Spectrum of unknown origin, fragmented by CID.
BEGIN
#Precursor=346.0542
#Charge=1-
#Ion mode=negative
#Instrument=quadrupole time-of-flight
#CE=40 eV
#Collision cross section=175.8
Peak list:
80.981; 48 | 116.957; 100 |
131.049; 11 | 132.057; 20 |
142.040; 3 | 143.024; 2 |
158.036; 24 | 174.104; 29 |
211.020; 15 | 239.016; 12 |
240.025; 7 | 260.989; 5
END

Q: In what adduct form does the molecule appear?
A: [M-H]-
Q: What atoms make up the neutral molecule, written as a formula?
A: C15H14ClN5OS
Q: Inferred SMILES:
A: CC(C)n1nnnc1-c1ccccc1NC(=O)c1ccc(Cl)s1
Q: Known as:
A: 5-chloro-N-{2-[1-(propan-2-yl)-1H-1,2,3,4-tetrazol-5-yl]phenyl}thiophene-2-carboxamide
